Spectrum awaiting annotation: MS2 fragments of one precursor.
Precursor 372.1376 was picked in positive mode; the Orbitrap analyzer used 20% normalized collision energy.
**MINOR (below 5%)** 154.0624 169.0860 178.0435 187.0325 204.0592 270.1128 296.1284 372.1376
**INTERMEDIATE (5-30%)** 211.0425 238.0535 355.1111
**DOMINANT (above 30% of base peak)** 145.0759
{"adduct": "[M+H]+", "neutral_losses": "H3N (ammonia) to 355.1111", "formula": "C19H21N3O3S", "smiles": "COc1cc(C2CC(c3ccccc3)=NN2C(N)=S)cc(OC)c1OC"}
